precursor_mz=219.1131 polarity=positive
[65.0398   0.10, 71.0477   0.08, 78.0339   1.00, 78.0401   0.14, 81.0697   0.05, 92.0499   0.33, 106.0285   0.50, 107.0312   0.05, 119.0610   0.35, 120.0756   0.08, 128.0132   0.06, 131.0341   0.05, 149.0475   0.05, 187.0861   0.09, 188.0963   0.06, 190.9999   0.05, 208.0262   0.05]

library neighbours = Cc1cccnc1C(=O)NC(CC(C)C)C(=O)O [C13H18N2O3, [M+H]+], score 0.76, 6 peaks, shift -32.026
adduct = [M+H-CH3OH]+
formula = C13H18N2O3
smiles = COCC1CC(OC)CN1C(=O)c1ccncc1
name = 4-[(2S,4S)-4-methoxy-2-(methoxymethyl)pyrrolidine-1-carbonyl]pyridine
instrument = Bruker timsTOF Pro 2
collision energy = 40 eV
ccs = 141.9
